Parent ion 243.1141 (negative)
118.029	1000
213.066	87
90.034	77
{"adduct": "[M-H]-", "formula": "C14H16N2O2", "fragments": "213.066 C12H9N2O2-; 118.029 C7H4NO-", "groups": "phenol; benzene ring; pyrimidine", "smiles": "CCC(C)c1cc(=O)[nH]c(-c2cccc(O)c2)n1", "instrument": "Bruker timsTOF Pro 2", "collision_energy": "60 eV", "ccs": "179.9"}
